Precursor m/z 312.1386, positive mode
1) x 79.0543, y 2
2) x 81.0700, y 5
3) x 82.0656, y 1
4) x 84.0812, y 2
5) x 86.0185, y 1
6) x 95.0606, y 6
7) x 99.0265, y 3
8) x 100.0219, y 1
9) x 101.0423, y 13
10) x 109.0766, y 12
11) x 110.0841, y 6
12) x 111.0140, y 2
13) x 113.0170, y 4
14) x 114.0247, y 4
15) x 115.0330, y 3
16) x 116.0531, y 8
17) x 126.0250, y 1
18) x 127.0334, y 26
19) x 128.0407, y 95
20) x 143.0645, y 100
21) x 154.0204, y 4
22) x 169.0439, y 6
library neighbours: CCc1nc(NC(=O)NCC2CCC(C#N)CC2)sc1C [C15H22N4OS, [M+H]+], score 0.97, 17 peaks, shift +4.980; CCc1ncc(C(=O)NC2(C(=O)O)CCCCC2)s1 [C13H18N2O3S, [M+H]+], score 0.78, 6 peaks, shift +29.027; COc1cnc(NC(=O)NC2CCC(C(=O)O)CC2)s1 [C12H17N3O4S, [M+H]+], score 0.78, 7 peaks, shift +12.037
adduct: [M+H]+
formula: C14H21N3O3S
fragments: 143.0645 C6H11N2S+, 128.0407 C5H8N2S+, 127.0334 C5H7N2S+
rdbe: 6
smiles: C1CC(C(=O)O)CCC1NC(=O)Nc1nc(CC)c(C)s1
instrument: Bruker timsTOF Pro 2
collision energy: 60 eV
ccs: 173.3
